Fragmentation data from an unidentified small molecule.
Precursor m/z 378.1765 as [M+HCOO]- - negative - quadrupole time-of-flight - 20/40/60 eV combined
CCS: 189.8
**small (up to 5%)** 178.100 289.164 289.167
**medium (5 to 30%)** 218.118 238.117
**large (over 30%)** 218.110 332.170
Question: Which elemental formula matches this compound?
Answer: C14H22F3N5O
Question: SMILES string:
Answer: Cc1n[nH]cc1CNC(=O)NCC1CCN(CC(F)(F)F)CC1
